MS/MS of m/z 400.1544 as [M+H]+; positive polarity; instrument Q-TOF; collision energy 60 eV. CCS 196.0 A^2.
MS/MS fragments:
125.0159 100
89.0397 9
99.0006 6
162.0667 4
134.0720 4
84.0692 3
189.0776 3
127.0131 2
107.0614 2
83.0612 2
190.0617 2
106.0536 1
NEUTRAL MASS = 399.1462
PRECURSOR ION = C20H23ClN5O2+
FRAGMENTS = 162.0667 C8H8N3O+, 134.0720 C7H8N3+, 125.0159 C7H6Cl+, 89.0397 C7H5+, 84.0692 C4H8N2+
DIAGNOSTIC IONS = 125.0159 = chlorobenzyl
FORMULA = C20H22ClN5O2
RDBE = 12
GROUPS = amide; tertiary amine; benzene ring; pyridine; piperazine; pyrazole; aryl chloride
SMILES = c1cc(CN2CCN(C(=O)c3cc(C)nc4c3c(=O)[nH]n4C)CC2)ccc1Cl
NAME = 4-{4-[(4-chlorophenyl)methyl]piperazine-1-carbonyl}-1,6-dimethyl-1H,2H,3H-pyrazolo[3,4-b]pyridin-3-one
